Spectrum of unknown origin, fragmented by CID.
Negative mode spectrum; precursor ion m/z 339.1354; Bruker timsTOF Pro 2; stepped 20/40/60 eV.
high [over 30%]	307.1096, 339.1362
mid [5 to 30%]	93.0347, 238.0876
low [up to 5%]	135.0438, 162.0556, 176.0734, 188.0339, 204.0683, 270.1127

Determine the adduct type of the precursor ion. [M-H]-. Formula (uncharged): C19H20N2O4. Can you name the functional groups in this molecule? amide, lactam, methoxy, benzene ring. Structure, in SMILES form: c1cccc(C(COC)NC(=O)c2ccc3c(c2)C(=O)NCCO3)c1. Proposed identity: N-(2-methoxy-1-phenylethyl)-5-oxo-2,3,4,5-tetrahydro-1,4-benzoxazepine-7-carboxamide.
